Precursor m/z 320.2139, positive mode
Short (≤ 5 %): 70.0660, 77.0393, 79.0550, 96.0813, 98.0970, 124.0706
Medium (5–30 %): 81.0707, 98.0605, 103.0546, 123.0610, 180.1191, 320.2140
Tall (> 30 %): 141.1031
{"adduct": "[M+H]+", "formula": "C18H26FN3O", "fragments": "180.1191 C11H15FN+; 141.1031 C7H13N2O+; 123.0610 C8H8F+", "name": "1-cyclopropyl-1-[2-(4-fluorophenyl)ethyl]-3-{2-[(2R)-pyrrolidin-2-yl]ethyl}urea", "smiles": "O=C(NCCC1CCCN1)N(CCc1ccc(F)cc1)C1CC1", "instrument": "Bruker timsTOF Pro 2", "collision_energy": "stepped 20/40/60 eV", "ccs": "168.5"}
